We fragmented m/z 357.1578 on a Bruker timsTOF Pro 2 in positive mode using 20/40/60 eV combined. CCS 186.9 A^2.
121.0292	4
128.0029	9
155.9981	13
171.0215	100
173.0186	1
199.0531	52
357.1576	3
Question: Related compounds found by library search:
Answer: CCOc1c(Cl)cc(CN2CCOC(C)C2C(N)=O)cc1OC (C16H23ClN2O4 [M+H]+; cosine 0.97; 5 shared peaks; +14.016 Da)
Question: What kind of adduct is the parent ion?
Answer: [M+H]+
Question: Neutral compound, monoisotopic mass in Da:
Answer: 356.1503
Question: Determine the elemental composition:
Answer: C17H25ClN2O4
Question: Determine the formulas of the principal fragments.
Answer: 199.0531 C10H12ClO2+; 171.0215 C8H8ClO2+; 155.9981 C7H5ClO2+; 128.0029 C6H5ClO+; 121.0292 C7H5O2+
Question: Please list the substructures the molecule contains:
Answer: amide; methoxy; tertiary amine; benzene ring; pyrrolidine; aryl chloride
Question: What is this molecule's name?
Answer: 1-[(3-chloro-4-ethoxy-5-methoxyphenyl)methyl]-2-(methoxymethyl)pyrrolidine-2-carboxamide
Question: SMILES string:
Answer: C1CN(Cc2cc(Cl)c(OCC)c(OC)c2)C(COC)(C(N)=O)C1
